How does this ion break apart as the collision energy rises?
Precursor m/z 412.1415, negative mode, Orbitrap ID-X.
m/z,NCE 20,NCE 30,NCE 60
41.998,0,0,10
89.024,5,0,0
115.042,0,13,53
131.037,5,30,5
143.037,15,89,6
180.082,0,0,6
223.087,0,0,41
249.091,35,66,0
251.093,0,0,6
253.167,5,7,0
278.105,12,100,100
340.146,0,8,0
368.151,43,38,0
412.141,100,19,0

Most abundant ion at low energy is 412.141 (C23H18N5O3-); at high energy it is 278.105 (C15H12N5O-).
1. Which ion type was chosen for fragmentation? [M-H]-
2. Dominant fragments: 368.151 C22H18N5O-, 278.105 C15H12N5O-, 115.042 C8H5N-, 41.998 CNO-
3. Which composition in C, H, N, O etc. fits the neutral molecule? C23H19N5O3
4. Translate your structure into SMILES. c1ccncc1CNC(=O)c1ccc(-c2cn(Cc3ccc(C(=O)O)cc3)nn2)cc1
